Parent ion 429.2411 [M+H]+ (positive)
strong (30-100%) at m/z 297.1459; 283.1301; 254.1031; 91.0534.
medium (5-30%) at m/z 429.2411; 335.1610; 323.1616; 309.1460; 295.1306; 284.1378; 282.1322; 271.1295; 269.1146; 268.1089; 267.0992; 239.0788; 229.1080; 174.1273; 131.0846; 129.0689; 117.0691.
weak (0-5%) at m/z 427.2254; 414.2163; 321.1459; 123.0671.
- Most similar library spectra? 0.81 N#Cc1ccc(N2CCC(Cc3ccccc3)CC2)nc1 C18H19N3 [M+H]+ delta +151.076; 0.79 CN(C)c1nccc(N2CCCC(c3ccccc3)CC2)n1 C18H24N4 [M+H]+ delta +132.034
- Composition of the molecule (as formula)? C25H28N6O
- What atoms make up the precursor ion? C25H29N6O+
- Label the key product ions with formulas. 323.1616 C17H19N6O+, 309.1460 C16H17N6O+, 297.1459 C15H17N6O+, 284.1378 C14H16N6O+, 283.1301 C14H15N6O+, 271.1295 C13H15N6O+, 269.1146 C13H13N6O+, 254.1031 C13H12N5O+
- SMILES: COc1ccc(Nc2nc(N3CCC(Cc4ccccc4)CC3)nc3c2cnn3C)cc1
- Instrument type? Orbitrap ID-X
- Which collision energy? NCE 60%
